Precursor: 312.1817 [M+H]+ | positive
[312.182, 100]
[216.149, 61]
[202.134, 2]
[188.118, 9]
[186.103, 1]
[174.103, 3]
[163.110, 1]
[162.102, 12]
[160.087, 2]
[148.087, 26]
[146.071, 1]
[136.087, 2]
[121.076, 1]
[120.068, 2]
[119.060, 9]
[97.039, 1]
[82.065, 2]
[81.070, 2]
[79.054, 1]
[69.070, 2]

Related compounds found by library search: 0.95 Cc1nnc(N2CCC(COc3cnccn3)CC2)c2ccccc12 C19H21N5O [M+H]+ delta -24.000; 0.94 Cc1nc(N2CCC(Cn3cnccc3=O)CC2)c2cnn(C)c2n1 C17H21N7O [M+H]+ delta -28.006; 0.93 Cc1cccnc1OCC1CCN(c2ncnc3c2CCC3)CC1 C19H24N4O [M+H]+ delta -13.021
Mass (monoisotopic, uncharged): 311.1746
What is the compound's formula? C17H21N5O
Suggested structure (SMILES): c1cnc(OCC2CCN(c3ccnc(C4CC4)n3)CC2)cn1
What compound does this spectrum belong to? 2-cyclopropyl-4-{4-[(pyrazin-2-yloxy)methyl]piperidin-1-yl}pyrimidine
Instrument: Orbitrap ID-X
Which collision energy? merged NCE 20/45/60
